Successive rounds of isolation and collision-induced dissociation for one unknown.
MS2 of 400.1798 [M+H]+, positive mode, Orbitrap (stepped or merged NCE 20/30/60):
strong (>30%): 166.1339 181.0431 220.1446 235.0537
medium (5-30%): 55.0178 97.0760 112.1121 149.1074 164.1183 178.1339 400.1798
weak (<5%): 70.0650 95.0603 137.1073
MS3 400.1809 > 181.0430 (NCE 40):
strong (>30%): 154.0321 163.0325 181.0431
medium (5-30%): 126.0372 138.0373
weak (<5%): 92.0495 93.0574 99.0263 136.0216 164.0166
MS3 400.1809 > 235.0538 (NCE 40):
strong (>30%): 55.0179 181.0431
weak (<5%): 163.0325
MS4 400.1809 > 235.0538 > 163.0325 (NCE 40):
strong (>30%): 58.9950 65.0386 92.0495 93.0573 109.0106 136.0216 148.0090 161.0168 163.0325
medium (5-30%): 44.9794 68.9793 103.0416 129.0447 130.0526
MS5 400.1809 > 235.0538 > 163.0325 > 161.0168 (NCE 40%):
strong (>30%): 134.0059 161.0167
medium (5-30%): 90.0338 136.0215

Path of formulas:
C20H26N5O2S+ -(C12H17N3O)-> C8H9N2OS+
C20H26N5O2S+ -(C9H15N3)-> C11H11N2O2S+ -(C3H4O2)-> C8H7N2S+ -(H2)-> C8H5N2S+
Formula	C20H25N5O2S
Smiles	Cc1cc(C2CCCN(C(=O)CCn3cnc4sc(C)c(C)c4c3=O)C2)n[nH]1
